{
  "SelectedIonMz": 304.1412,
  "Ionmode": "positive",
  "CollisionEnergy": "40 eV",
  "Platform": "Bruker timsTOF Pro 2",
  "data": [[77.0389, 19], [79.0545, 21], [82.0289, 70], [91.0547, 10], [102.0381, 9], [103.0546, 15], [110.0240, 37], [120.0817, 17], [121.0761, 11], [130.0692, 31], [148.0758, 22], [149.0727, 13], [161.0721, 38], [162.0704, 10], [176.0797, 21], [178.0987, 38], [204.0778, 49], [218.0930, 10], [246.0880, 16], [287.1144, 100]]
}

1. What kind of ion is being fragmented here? [M+H]+
2. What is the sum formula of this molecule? C14H17N5O3
3. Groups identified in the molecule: amide, piperidine, pyrazole
4. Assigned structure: n1[nH]c(C(N)=O)cc1C1CCCN(C(=O)c2cc(C)no2)C1
